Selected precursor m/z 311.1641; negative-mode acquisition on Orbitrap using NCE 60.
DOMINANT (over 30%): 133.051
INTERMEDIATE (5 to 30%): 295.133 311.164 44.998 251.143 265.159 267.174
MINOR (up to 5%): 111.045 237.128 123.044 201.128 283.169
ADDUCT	[M-H]-
FORMULA	C20H24O3
CLASS	Lipids and lipid-like molecules > Steroids and steroid derivatives > Oxosteroids
NP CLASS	Terpenoids / Diterpenoids / Abeoabietane diterpenoids
NAME	Triptophenolide
SMILES	CC(C)c1ccc2c(c1O)CCC1C3=C(CCC21C)C(=O)OC3
